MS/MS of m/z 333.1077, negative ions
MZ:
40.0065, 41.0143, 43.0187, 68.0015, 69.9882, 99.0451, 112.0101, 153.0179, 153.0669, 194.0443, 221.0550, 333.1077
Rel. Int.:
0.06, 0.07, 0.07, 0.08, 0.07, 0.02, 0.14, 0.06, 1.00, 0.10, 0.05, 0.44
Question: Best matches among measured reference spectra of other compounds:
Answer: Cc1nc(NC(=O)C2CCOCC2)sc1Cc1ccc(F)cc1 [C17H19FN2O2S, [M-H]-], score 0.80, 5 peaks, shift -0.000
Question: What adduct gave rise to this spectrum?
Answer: [M-H]-
Question: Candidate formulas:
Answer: C17H19FN2O2S (-0.5 ppm), C17H16F6 (-1.9 ppm), C20H18N2OS (+3.0 ppm), C19H20ClFO2 (+4.2 ppm), C12H22N4O3S2 (+4.9 ppm); 36 CHNOPSFCl formulas within 5 ppm
Question: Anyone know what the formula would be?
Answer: C17H19FN2O2S
Question: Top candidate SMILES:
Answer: Cc1nc(NC(=O)C2CCCOC2)sc1Cc1ccc(F)cc1
Question: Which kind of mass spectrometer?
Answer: Orbitrap ID-X, MSn scans merged into one pseudo-MS2
Question: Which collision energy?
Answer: merged NCE 20/40/45/60
